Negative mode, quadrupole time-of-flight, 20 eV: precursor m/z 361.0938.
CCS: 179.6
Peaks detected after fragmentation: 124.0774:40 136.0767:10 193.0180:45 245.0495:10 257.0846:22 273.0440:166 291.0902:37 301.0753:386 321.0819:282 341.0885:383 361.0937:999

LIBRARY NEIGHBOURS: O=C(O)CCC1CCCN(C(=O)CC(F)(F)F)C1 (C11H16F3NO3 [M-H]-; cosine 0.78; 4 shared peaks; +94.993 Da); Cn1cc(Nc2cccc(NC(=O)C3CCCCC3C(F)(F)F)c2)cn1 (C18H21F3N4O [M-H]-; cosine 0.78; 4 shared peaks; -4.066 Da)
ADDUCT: [M-H]-
FORMULA: C16H18ClF3N2O2
FRAGMENTS: 341.0885 C16H16ClF2N2O2-, 321.0819 C16H15ClFN2O2-, 301.0753 C16H14ClN2O2-
GROUPS: alcohol; urea; benzene ring; pyrrolidine; trifluoromethyl; aryl chloride
SMILES: O=C(NC(c1ccc(Cl)cc1)C(F)(F)F)N1CCC2CCC(O)C21
